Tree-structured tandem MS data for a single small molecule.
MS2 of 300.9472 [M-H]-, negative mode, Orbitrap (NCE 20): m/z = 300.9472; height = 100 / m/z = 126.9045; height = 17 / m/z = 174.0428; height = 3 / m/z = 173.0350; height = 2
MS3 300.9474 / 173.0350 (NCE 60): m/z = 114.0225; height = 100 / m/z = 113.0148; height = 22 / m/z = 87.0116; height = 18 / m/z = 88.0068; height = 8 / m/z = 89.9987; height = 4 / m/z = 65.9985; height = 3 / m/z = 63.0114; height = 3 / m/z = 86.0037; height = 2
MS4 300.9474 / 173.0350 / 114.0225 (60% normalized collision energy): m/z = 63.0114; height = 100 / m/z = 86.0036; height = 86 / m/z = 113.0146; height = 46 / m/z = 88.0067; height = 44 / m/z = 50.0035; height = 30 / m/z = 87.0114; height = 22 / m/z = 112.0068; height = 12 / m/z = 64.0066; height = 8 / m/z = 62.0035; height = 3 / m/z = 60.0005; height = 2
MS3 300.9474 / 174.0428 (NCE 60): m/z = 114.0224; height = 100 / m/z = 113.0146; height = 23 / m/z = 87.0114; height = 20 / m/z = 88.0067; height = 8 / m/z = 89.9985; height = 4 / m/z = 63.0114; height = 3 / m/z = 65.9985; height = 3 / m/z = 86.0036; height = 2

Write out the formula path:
C9H6IN2O2-, minus HI gives C9H5N2O2-, minus C2H3O2 gives C7H2N2-
C9H6IN2O2-, minus I gives C9H6N2O2-
1. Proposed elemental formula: C9H7IN2O2
2. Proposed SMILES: n1[nH]c(I)c2ccc(C(=O)OC)cc12
